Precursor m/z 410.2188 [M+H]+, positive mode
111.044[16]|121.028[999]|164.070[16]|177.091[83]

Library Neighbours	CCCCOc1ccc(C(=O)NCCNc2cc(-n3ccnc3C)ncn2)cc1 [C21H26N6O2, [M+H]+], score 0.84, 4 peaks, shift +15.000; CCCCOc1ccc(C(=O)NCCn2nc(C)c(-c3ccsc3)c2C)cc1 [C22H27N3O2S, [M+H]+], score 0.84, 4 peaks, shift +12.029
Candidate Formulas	C22H27N5O3 (+0.3 ppm), C22H35NO2S2 (+1.5 ppm), C19H31ClF3N3O (+1.8 ppm), C18H35NO7S (-4.6 ppm); 33 CHNOPSFCl formulas within 5 ppm
Formula	C22H27N5O3
Fragments	177.091 C11H13O2+; 121.028 C7H5O2+
Smiles	C(CNC(=O)c1ccc(OCCCC)cc1)n1nc(-n2nc(C)cc2C)ccc1=O
Instrument	Orbitrap ID-X
Collision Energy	NCE 60
